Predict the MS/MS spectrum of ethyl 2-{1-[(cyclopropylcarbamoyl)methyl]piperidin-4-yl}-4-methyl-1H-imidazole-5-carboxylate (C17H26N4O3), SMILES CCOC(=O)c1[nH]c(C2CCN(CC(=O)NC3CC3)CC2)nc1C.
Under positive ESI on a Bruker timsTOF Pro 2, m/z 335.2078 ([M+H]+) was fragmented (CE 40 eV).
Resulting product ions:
204.114,1.00
161.072,0.21
96.082,0.05
289.167,0.04
Collision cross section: 184.5
